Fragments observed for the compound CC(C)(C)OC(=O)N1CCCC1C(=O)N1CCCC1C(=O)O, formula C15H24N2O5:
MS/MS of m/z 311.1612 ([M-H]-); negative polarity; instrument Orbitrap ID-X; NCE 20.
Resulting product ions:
>30%: 311.1600 [C15H23N2O5-]
5-30%: 193.0971 [C10H13N2O2-], 211.1077 [C10H15N2O3-]
<5%: 73.0652 [C4H9O-], 114.0554 [C5H8NO2-], 165.1022 [C9H13N2O-]
